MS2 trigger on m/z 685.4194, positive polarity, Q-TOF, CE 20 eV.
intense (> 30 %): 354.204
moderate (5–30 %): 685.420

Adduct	[2M+Na]+
Neutral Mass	331.2147
Formula	C20H29NO3
Precursor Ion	C40H58N2NaO6+
Fragments	354.204 C20H29NNaO3+
Rdbe	7
